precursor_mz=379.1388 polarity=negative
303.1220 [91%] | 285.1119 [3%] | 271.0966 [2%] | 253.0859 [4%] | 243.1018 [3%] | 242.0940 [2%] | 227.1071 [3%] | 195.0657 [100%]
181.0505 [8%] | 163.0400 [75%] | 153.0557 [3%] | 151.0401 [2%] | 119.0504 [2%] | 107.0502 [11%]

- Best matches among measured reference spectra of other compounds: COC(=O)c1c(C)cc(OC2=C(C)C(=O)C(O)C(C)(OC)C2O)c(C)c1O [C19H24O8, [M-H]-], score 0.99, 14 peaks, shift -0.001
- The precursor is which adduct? [M-H]-
- Formulas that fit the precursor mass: C14H24F4O7 (+0.7 ppm), C15H28F4O2S2 (-1.6 ppm), C19H24O8 (-2.7 ppm); 56 CHNOPSFCl formulas within 5 ppm
- Top-ranked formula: C19H24O8
- What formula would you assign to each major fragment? 303.1220 C17H19O5-, 253.0859 C16H13O3-, 195.0657 C10H11O4-, 181.0505 C9H9O4-, 163.0400 C9H7O3-, 153.0557 C8H9O3-, 107.0502 C7H7O-
- Which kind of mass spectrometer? Orbitrap ID-X
- Energy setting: NCE 30%
